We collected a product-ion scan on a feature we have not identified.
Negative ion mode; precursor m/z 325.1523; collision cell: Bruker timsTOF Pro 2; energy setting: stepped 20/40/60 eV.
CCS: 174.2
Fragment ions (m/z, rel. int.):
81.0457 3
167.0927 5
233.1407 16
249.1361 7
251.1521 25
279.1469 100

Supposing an [M+HCOO]- ion, M works out to 325.1523 - 44.9982 = 280.1541 Da.
Taking C13H20N4O3 from the 11 candidates at 10 ppm (+2.0 ppm error, RDBE 6).
Consistent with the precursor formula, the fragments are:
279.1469 C13H19N4O3-, loss of formic acid from the adduct (CH2O2)
251.1521 C12H19N4O2-, loss of C2H2O3
249.1361 C12H17N4O2-, loss of C2H4O3
233.1407 C12H17N4O-, loss of C2H4O4
81.0457 C4H5N2-, loss of C10H16N2O5
Fragments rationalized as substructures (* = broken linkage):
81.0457 *c1ccnn1C
The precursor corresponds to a C13H20N4O3 species with structure Cn1nccc1CNC(=O)CN1CCCCC(O)C1=O.
